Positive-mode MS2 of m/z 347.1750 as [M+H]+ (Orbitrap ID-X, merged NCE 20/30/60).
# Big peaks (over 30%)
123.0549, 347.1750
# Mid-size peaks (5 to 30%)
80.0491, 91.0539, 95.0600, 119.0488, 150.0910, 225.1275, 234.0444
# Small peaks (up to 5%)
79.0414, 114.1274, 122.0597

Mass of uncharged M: 346.1681. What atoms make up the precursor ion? C22H23N2O2+. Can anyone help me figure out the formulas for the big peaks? 225.1275 C16H17O+; 150.0910 C9H12NO+; 123.0549 C6H7N2O+; 119.0488 C8H7O+; 95.0600 C5H7N2+; 91.0539 C7H7+; 80.0491 C5H6N+. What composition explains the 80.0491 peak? C5H6N+. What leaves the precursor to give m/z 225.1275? C6H6N2O. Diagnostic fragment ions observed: 91.0539 = benzyl/tropylium. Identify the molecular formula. C22H22N2O2. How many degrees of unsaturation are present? 13. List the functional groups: amide; benzene ring; pyridine. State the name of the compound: N-[1-(4-ethoxyphenyl)-2-phenylethyl]isonicotinamide. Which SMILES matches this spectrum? CCOc1ccc(C(Cc2ccccc2)NC(=O)c2ccncc2)cc1.
